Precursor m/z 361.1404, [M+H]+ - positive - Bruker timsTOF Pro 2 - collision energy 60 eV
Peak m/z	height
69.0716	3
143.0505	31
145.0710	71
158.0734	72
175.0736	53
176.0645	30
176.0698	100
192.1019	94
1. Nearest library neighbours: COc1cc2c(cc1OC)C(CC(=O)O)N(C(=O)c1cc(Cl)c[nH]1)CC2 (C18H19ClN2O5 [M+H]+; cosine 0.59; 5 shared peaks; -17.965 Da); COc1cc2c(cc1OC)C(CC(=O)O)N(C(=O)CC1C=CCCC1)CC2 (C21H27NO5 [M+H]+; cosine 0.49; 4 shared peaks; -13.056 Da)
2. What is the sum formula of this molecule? C18H20N2O6
3. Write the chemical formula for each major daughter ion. 192.1019 C11H14NO2+; 176.0698 C10H10NO2+; 158.0734 C11H10O+; 143.0505 C10H7O+
4. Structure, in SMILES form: COc1cc2c(cc1OC)C(CC(=O)O)N(C(=O)c1cc(C)no1)CC2
5. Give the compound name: 2-[6,7-dimethoxy-2-(3-methyl-1,2-oxazole-5-carbonyl)-1,2,3,4-tetrahydroisoquinolin-1-yl]acetic acid
